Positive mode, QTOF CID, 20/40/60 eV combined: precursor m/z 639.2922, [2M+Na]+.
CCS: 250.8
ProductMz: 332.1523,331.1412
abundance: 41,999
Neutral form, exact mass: 308.1525. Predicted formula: C19H20N2O2.
